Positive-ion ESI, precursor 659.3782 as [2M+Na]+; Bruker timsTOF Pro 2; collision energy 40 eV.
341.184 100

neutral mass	318.1943
formula	C18H26N2O3
fragments	341.184 C18H26N2NaO3+
